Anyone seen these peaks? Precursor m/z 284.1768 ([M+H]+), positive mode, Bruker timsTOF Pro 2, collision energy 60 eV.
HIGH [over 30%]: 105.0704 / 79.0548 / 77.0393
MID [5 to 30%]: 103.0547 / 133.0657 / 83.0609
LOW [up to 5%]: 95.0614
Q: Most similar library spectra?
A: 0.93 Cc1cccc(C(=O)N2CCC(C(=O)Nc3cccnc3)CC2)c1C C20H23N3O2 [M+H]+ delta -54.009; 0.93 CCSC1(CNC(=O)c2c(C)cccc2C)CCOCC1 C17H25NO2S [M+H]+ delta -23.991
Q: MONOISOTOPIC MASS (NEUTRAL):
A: 283.1685
Q: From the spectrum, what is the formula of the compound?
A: C17H21N3O
Q: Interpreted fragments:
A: 133.0657 C9H9O+, 105.0704 C8H9+, 103.0547 C8H7+, 83.0609 C4H7N2+, 77.0393 C6H5+
Q: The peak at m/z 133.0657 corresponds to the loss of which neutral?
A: C8H13N3
Q: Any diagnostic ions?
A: 77.0393 = phenyl
Q: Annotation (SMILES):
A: Cc1cc(C)cc(C(=O)N2CCCC2c2ccnn2C)c1
